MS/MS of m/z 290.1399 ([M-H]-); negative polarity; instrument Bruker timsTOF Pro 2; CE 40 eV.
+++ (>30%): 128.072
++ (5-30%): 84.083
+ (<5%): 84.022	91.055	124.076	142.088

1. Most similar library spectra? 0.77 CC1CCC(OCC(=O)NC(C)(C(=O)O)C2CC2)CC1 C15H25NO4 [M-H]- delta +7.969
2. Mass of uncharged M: 291.1471
3. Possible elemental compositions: C16H21NO4 (+0.4 ppm), C14H23F2NOS (+1.1 ppm), C13H22FNO5 (-3.5 ppm), C17H22FNS (+5.1 ppm), C14H18FN5O (-8.1 ppm); 17 CHNOPSFCl formulas within 10 ppm
4. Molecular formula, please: C16H21NO4
5. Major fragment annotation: 142.088 C7H12NO2-; 128.072 C6H10NO2-; 84.083 C5H10N-
6. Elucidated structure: C1CCCC(C(=O)O)N1C(=O)COCCc1ccccc1
